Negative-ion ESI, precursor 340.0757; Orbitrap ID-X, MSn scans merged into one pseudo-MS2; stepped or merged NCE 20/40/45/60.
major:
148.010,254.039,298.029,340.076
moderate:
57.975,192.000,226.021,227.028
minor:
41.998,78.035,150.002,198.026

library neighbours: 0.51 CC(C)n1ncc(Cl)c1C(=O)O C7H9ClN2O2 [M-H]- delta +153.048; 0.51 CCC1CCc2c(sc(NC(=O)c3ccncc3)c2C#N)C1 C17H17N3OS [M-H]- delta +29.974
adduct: [M-H]-
formula: C17H15N3O3S
fragments: 298.029 C14H8N3O3S-, 254.039 C13H8N3OS-, 148.010 C7H4N2S-
smiles: c1cncc(C(=O)Nc2nc3ccc(C(=O)OC(C)C)cc3s2)c1
name: isopropyl 2-[(3-pyridinylcarbonyl)amino]-1,3-benzothiazole-6-carboxylate
